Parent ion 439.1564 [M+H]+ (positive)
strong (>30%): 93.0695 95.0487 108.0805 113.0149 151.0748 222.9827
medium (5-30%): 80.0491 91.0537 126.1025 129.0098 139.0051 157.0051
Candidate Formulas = C20H27ClN4O3S (-0.3 ppm), C12H31ClN6O5S2 (+1.2 ppm), C25H24ClFN2O2 (-4.4 ppm); 124 CHNOPSFCl formulas within 5 ppm
Formula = C20H27ClN4O3S
Fragments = 113.0149 C6H6Cl+, 108.0805 C7H10N+, 93.0695 C7H9+
Groups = methoxy; sulfonamide; benzene ring; piperidine; pyrrolidine; aryl chloride
Smiles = COc1ccc(Cl)cc1S(=O)(=O)N1C2CCC1CC(n1cc(C(C)(C)C)nn1)C2
Instrument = Orbitrap ID-X
Collision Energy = NCE 60
